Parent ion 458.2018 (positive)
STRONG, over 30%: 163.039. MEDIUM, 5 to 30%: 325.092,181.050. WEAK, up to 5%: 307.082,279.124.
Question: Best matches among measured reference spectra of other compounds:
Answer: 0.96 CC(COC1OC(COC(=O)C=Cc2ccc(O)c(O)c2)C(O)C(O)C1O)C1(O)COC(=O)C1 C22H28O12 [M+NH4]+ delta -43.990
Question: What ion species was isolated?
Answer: [M+NH4]+
Question: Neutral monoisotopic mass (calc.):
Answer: 440.1682
Question: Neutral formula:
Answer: C21H28O10
Question: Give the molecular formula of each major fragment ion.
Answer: 325.092 C15H17O8+, 181.050 C9H9O4+, 163.039 C9H7O3+
Question: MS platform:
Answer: Orbitrap ID-X
Question: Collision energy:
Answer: NCE 20%
